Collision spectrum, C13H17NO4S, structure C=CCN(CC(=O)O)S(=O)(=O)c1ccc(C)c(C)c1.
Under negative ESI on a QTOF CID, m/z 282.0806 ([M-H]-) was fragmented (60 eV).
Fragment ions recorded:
mz,intensity
63.963,100
105.070,25
105.077,3
121.066,31
169.031,6
224.071,2
CCS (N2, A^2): 165.6
